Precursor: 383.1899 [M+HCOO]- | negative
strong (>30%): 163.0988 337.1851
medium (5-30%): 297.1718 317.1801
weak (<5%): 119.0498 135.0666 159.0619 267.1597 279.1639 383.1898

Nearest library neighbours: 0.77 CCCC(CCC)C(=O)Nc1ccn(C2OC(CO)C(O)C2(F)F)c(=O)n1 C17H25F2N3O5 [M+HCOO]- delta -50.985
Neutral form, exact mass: 338.1918
Chemical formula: C17H24F2N4O
Top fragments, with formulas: 337.1851 C17H23F2N4O-, 297.1718 C17H21N4O-, 163.0988 C8H11N4-
Detected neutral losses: CH2O2 (formic acid from the adduct) to 337.1851
Tentative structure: FC1(F)CC2(C1)CC(CO)(CNc1cc(N3CCCC3)ncn1)C2
Instrument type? Bruker timsTOF Pro 2
Energy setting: stepped 20/40/60 eV
Collision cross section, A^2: 197.0
